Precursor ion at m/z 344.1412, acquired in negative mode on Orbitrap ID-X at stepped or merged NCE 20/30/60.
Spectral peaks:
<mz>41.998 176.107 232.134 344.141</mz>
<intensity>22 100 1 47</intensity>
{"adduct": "[M-H]-", "neutral_mass": "345.1496", "candidate_formulas": "C16H22F3N3S (-0.5 ppm), C15H24ClF4NO (+0.6 ppm), C10H24FN5O5S (+0.7 ppm), C18H20FN3O3 (-1.1 ppm), C20H24ClNO2 (-3.1 ppm); 30 CHNOPSFCl formulas within 5 ppm", "formula": "C20H24ClNO2", "fragments": "176.107 C11H14NO-, 41.998 CNO-", "rdbe": "9", "smiles": "CC(C)(C)c1ccc(C(=O)NCCC(O)c2cccc(Cl)c2)cc1"}
